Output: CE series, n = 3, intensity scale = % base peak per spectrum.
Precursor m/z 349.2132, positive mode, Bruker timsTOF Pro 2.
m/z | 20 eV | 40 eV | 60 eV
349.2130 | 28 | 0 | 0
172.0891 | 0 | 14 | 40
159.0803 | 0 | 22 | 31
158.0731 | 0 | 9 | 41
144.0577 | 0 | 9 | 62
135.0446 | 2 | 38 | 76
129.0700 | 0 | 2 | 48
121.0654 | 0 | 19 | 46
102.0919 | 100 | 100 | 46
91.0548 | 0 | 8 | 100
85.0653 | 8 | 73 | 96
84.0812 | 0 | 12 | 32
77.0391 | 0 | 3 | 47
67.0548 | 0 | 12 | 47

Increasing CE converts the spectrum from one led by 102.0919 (C5H12NO+) to one led by 91.0548 (C7H7+).
Adduct: [M+H]+
Formula: C19H28N2O4
Smiles: COc1ccccc1C1(CNC(=O)NCC2CCCO2)CCOCC1
